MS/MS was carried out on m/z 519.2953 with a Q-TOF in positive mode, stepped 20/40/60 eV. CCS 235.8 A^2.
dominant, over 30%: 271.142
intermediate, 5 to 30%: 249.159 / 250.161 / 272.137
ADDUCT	[2M+Na]+
FORMULA	C14H20N2O2
PRECURSOR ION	C28H40N4NaO4+
